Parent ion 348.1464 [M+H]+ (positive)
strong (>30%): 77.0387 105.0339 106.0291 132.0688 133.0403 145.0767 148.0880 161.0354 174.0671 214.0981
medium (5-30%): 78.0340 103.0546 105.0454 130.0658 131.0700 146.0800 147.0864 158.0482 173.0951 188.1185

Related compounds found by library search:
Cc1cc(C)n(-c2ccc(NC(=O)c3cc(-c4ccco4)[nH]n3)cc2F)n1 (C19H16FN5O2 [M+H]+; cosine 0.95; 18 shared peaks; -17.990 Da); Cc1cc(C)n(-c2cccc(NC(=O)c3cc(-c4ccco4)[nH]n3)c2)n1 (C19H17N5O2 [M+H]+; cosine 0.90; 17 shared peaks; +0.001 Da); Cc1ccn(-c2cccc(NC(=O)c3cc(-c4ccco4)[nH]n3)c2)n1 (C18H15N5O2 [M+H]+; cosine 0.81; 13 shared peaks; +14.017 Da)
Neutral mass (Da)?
347.1382
Q: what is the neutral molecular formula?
C19H17N5O2
Assign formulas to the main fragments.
214.0981 C12H12N3O+; 161.0354 C8H5N2O2+; 133.0403 C7H5N2O+; 105.0339 C7H5O+; 77.0387 C6H5+
Best-matching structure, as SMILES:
Cc1cc(C)n(-c2ccc(NC(=O)c3cc(-c4ccco4)[nH]n3)cc2)n1
MS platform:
Bruker timsTOF Pro 2
Collision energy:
60 eV
CCS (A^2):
193.8
